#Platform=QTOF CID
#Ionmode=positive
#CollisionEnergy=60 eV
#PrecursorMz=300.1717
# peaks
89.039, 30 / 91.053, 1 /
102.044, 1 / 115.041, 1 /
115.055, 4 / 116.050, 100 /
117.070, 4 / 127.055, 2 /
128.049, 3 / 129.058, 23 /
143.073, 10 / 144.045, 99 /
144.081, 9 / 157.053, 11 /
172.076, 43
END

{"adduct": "[M+H]+", "neutral_mass": "299.1634", "precursor_ion": "C17H22N3O2+", "fragments": "172.076 C11H10NO+; 157.053 C10H7NO+; 144.081 C10H10N+; 144.045 C9H6NO+; 143.073 C10H9N+; 129.058 C9H7N+; 116.050 C8H6N+; 115.055 C9H7+", "formula": "C17H21N3O2", "rdbe": "9", "smiles": "CCn1cc(C(=O)NCC2CCCC(=O)N2)c2ccccc21", "name": "1-ethyl-N-{[(2R)-6-oxopiperidin-2-yl]methyl}-1H-indole-3-carboxamide"}
